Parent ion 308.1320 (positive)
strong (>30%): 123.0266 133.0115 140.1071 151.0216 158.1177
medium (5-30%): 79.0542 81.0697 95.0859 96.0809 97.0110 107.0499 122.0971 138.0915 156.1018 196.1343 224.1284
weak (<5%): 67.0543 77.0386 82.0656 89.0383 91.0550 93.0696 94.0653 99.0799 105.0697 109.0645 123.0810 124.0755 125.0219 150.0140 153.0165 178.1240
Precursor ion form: [M+H]+
What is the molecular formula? C16H21NO3S
Which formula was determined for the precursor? C16H22NO3S+
Annotation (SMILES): O=C(O)CCC1CCN(C(=O)C2CC2c2ccsc2)CC1
Instrument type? Bruker timsTOF Pro 2
CE: 40 eV
Collision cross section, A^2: 175.9
